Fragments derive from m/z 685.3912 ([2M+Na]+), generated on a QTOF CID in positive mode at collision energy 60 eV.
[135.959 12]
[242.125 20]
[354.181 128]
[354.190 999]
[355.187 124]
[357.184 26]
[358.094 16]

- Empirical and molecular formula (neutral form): C17H25N5O2
- Calculated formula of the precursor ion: C34H50N10NaO4+
- Major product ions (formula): 354.190 C17H25N5NaO2+
